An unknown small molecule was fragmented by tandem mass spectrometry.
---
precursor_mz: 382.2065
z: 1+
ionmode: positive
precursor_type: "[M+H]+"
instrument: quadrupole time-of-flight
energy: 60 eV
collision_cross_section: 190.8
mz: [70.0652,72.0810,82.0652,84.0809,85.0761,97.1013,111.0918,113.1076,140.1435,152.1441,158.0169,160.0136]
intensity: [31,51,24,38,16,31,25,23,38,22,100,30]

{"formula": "C20H29ClFN3O", "smiles": "O=C(CN1CCCN(CC2CCCCC2)CC1)Nc1cc(Cl)ccc1F"}
